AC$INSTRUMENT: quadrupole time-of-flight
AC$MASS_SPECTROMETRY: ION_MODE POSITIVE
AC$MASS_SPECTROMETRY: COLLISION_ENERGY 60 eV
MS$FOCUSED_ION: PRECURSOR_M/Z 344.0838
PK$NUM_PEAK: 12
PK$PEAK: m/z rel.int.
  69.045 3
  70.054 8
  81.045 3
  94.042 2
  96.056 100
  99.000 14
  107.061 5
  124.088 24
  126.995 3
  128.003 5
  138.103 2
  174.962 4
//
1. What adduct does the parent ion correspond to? [M+H]+
2. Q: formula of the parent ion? C14H19ClN3O3S+
3. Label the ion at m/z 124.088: C6H10N3+
4. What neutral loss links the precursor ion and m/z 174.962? C8H15N3O
5. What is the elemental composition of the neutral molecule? C14H18ClN3O3S
6. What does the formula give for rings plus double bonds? 7
7. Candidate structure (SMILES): CCC(C)n1ncc(NS(=O)(=O)c2ccc(Cl)c(O)c2)c1C
